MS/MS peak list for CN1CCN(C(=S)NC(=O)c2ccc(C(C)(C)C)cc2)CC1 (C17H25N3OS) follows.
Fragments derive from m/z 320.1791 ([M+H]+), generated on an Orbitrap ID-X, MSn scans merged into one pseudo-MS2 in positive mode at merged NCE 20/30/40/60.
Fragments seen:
mz = [44.0495,58.0650,86.0057,99.0915,101.1071,143.0636,161.0960,320.1795]
I = [15,53,8,6,100,12,15,8]
